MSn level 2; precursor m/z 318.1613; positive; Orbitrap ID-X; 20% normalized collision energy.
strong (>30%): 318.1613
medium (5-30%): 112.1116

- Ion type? [M+H]+
- Formula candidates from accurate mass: C8H22F2N7O2P (-0.1 ppm), C17H20FN3O2 (+0.2 ppm), C19H24ClNO (-2.0 ppm), C15H25FNO3P (-5.0 ppm); 15 CHNOPSFCl formulas within 5 ppm
- What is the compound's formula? C17H20FN3O2
- Major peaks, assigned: 112.1116 C7H14N+
- Annotated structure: CCN1CCCC1CNC(=O)c1cc(-c2ccccc2F)on1
